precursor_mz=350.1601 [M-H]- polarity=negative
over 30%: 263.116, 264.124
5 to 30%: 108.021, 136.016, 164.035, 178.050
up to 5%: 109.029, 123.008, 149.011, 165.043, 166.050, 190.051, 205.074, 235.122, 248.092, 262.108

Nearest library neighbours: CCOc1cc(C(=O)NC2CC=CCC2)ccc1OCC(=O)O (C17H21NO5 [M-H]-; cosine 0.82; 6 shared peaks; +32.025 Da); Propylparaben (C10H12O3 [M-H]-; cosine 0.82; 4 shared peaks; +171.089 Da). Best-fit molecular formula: C18H25NO6. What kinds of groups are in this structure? carboxylic acid; amide; benzene ring. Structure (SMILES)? CCOc1cc(C(=O)N(C)CC2CCCCO2)ccc1OCC(=O)O. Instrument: Orbitrap ID-X. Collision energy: NCE 60.
